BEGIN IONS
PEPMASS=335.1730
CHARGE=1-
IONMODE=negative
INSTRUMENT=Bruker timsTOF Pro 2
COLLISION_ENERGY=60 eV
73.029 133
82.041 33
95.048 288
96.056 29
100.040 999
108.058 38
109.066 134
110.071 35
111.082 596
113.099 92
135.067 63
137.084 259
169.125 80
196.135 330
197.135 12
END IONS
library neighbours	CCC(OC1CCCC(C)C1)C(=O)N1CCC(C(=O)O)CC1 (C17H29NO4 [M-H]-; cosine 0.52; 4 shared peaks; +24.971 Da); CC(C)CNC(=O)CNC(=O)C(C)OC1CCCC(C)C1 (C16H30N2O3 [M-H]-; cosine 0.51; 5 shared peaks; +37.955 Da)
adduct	[M-H]-
formula	C16H24N4O4
smiles	Cc1nnc2n1CC(C(=O)O)N(C(=O)COC1CCCCC1C)C2
name	3-methyl-7-{2-[(2-methylcyclohexyl)oxy]acetyl}-5H,6H,7H,8H-[1,2,4]triazolo[4,3-a]pyrazine-6-carboxylic acid
